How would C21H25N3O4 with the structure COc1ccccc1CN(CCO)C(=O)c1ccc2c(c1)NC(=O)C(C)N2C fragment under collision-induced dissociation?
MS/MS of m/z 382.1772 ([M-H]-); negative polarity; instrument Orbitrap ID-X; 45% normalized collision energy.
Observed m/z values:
[175.0871,100%] = C10H11N2O- | [219.0767,25%] = C11H11N2O3- | [147.0558,13%] = C8H7N2O- | [106.0419,12%] | [230.0928,9%] = C12H12N3O2- | [203.0820,8%] = C11H11N2O2- | [322.1190,8%] = C18H16N3O3- | [244.1087,7%] = C13H14N3O2- | [338.1502,6%] = C19H20N3O3- | [217.0976,5%] = C12H13N2O2- | [191.0454,5%] | [228.0776,5%] = C12H10N3O2- | [159.0560,5%] = C9H7N2O- | [350.1504,5%] = C20H20N3O3- | [189.1023,4%] = C11H13N2O- | [352.1278,4%] = C19H18N3O4- | [174.0791,4%] = C10H10N2O- | [202.0614,4%] | [41.9981,4%] = CNO- | [242.0927,3%] = C13H12N3O2-
